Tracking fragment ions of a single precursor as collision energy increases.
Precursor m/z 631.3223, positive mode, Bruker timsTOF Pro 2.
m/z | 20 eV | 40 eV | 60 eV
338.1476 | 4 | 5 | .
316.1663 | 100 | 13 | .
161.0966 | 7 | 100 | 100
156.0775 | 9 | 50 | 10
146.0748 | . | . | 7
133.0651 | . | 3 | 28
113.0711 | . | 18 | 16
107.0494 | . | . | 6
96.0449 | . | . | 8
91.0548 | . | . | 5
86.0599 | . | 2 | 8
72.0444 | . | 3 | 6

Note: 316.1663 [C17H22N3O3+] is the top peak at low CE, replaced by 161.0966 [C11H13O+] once the energy is high.
{"adduct": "[2M+H]+", "fragments": "316.1663 C17H22N3O3+; 161.0966 C11H13O+; 156.0775 C6H10N3O2+; 133.0651 C9H9O+; 113.0711 C5H9N2O+", "formula": "C17H21N3O3", "smiles": "COc1cccc(C2(NC(=O)Nc3c(C)noc3C)CCC2)c1"}
